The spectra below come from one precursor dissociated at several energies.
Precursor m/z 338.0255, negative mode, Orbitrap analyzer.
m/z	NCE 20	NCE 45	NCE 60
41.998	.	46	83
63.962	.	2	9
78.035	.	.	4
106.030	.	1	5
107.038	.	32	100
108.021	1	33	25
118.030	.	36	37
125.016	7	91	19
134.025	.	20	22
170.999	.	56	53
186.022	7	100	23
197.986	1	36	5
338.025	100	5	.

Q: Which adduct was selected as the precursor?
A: [M-H]-
Q: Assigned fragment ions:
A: 197.986 C7H4NO4S-, 186.022 C7H8NO3S-, 170.999 C6H5NO3S-, 125.016 C7H6Cl-, 41.998 CNO-
Q: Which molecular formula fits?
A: C15H14ClNO4S
Q: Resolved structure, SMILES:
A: COc1ccc(S(=O)(=O)NC(=O)Cc2ccc(Cl)cc2)cc1
